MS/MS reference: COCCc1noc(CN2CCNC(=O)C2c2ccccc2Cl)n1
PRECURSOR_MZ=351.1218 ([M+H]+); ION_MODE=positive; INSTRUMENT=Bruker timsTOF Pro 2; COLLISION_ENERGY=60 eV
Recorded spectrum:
* peak_mz:103.0543 ab:100
* peak_mz:125.0155 ab:83
* peak_mz:130.0653 ab:31
* peak_mz:131.0736 ab:25
* peak_mz:137.0164 ab:19
* peak_mz:139.0317 ab:97
* peak_mz:166.0424 ab:92
* peak_mz:195.0692 ab:48
